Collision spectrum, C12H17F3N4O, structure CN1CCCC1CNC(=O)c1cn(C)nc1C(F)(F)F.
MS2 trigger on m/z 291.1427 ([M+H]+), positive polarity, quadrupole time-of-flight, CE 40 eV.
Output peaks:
Major, above 30% of base peak: 98.0975 [C6H12N+] 177.0276 [C6H4F3N2O+]. Moderate, 5-30%: 84.0818 [C5H10N+]. Minor, below 5%: 70.0665 [C4H8N+] 96.0816 [C6H10N+] 291.1434 [C12H18F3N4O+].
CCS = 161.4
